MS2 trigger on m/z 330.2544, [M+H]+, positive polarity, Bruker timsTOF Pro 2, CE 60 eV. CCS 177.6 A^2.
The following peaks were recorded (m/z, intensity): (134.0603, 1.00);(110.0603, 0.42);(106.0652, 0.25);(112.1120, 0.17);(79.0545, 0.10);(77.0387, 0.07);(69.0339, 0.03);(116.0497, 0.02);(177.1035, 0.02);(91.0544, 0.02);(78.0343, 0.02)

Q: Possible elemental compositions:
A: C20H31N3O (+1.2 ppm), C10H29F2N9O (+2.5 ppm), C19H36ClNO (-4.3 ppm), C13H28FN9 (+5.9 ppm), C17H35N3OS (-9.0 ppm); 8 CHNOPSFCl formulas within 10 ppm
Q: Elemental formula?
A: C20H31N3O
Q: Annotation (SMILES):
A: NC(=O)c1cccc(CN2CCCC(CN3CCCCCC3)C2)c1
